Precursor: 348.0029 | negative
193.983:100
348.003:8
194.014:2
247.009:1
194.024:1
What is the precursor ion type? [M-H]-. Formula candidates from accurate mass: C10H12ClF4N3S2 (+1.3 ppm), C13H5F6N3S (-1.9 ppm), C15H12ClN3OS2 (-2.5 ppm), C15H4ClN7O2 (-3.8 ppm); 58 CHNOPSFCl formulas within 5 ppm. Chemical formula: C15H12ClN3OS2. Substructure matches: amide; thioether; benzene ring; pyridine; thiazole; aryl chloride. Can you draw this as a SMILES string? CC(=O)Nc1nc(CSc2ccnc3cc(Cl)ccc23)cs1. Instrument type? Orbitrap ID-X. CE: NCE 15.
